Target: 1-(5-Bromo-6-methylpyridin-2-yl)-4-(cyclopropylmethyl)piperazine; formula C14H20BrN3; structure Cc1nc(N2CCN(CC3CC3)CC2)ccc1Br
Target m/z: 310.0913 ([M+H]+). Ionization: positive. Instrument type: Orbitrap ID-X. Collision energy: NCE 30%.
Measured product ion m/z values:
55.054	59 = C4H7+
98.096	55 = C6H12N+
213.002	1000 = C8H10BrN2+
239.018	43 = C10H12BrN2+
241.033	41 = C10H14BrN2+
256.044	25 = C10H15BrN3+
310.092	105 = C14H21BrN3+
